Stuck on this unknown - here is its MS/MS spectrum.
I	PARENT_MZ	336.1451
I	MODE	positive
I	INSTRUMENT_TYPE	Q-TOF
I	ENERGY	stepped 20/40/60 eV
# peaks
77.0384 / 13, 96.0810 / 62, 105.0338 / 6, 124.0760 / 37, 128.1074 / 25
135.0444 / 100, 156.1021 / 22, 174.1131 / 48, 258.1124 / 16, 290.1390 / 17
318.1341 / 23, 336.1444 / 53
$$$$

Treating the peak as [M+H]+ leaves a neutral of 336.1451 - 1.0073 = 335.1378 Da.
Neutral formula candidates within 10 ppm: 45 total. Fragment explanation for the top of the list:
C10H21N7O4S +0.7 ppm, 100%
C17H21NO6 +2.8 ppm, 100%
C15H23F2NO3S +3.4 ppm, 100%
C11H22N5O5P +5.9 ppm, 100%
C10H18FN7O5 +7.4 ppm, 100%
Tie-break: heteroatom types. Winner C17H21NO6 (+2.8 ppm, RDBE 8); runner-up C10H21N7O4S needs more element kinds.
Major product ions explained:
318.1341 C17H20NO5+, loss of water (H2O)
290.1390 C16H20NO4+, loss of formic acid (or H2O + CO) (CH2O2)
258.1124 C15H16NO3+, loss of C2H6O3
174.1131 C8H16NO3+, loss of C9H6O3
156.1021 C8H14NO2+, loss of C9H8O4
135.0444 C8H7O2+, loss of C9H15NO4; methylenedioxybenzyl or methoxybenzoyl
128.1074 C7H14NO+, loss of C10H8O5
124.0760 C7H10NO+, loss of C10H12O5
96.0810 C6H10N+, loss of C11H12O6
Fragment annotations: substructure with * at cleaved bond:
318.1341 *C(=O)C1(COC)CCCN(C(=O)Cc2ccc3c(c2)OCO3)C1
290.1390 *C1(COC)CCCN(C(=O)Cc2ccc3c(c2)OCO3)C1
258.1124 *CC1(*)CCCN(C(=O)Cc2ccc3c(c2)OCO3)C1
174.1131 *N1CCCC(COC)(C(=O)O)C1
The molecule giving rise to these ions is COCC1(C(=O)O)CCCN(C(=O)Cc2ccc3c(c2)OCO3)C1 (C17H21NO6).
